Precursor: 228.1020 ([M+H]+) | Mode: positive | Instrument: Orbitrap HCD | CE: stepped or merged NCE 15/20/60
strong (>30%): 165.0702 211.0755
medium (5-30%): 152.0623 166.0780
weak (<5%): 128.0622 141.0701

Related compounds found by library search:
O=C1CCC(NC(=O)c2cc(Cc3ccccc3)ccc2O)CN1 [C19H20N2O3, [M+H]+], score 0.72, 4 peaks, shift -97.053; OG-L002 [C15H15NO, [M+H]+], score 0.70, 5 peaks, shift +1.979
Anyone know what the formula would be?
C14H13NO2
State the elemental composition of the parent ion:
C14H14NO2+
RDB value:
9
Write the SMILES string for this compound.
NCc1ccc(-c2cccc(C(=O)O)c2)cc1
